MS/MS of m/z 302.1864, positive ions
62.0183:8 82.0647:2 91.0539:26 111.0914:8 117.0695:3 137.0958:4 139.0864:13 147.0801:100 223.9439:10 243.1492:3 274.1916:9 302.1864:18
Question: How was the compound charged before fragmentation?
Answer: [M+H]+
Question: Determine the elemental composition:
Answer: C17H23N3O2
Question: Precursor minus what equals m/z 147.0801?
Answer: C7H13N3O
Question: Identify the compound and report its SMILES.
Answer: CCCc1ccc(C(=O)N2CC(N3CCNC(=O)C3)C2)cc1
Question: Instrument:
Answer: Orbitrap ID-X
Question: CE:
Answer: merged NCE 20/30/60
